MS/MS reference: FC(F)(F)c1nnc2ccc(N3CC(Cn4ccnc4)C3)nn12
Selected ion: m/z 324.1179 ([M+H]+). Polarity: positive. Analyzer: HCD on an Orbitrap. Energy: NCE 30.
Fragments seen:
304.112 ; intensité 100
324.118 ; intensité 37
109.076 ; intensité 26
196.043 ; intensité 23
256.080 ; intensité 9
236.074 ; intensité 7
284.106 ; intensité 7
